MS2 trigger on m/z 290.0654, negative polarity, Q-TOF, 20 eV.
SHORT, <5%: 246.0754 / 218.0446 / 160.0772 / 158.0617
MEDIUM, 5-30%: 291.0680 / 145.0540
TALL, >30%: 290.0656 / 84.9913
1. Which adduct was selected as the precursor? [M-H]-
2. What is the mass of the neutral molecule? 291.0718
3. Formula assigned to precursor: C12H11F3NO4-
4. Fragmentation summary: 246.0754 C11H11F3NO2-, 160.0772 C10H10NO-, 84.9913 CF3O-
5. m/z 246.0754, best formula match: C11H11F3NO2-
6. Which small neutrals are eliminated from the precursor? CO2 (carbon dioxide) to 246.0754
7. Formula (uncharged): C12H12F3NO4
8. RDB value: 6
9. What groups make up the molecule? carboxylic acid; amide; benzene ring; trifluoromethyl
10. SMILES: CC(C(=O)O)N(C)C(=O)c1cccc(OC(F)(F)F)c1
11. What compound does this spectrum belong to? 2-{N-methyl-1-[3-(trifluoromethoxy)phenyl]formamido}propanoic acid
